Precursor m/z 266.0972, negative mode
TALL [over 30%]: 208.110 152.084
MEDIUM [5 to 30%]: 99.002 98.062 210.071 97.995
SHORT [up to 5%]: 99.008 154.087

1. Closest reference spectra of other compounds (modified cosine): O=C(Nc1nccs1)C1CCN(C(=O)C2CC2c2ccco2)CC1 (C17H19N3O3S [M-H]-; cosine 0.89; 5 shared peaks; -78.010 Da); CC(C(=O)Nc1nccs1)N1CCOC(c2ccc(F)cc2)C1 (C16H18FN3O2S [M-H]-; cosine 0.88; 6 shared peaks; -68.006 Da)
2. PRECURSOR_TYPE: [M-H]-
3. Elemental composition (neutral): C12H17N3O2S
4. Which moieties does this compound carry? amide; piperidine; thiazole
5. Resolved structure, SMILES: CCC(=O)N1CCCC(C(=O)Nc2nccs2)C1
6. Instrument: Bruker timsTOF Pro 2
7. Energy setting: 40 eV
8. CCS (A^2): 163.6
